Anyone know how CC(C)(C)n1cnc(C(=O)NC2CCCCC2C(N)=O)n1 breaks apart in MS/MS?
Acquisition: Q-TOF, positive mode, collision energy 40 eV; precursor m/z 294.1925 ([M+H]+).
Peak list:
s (>30%): [81.0706, 109.0652]
m (5-30%): [79.0550, 96.0198, 113.0462]
w (<5%): [221.1044]
Ion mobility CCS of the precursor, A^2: 174.5
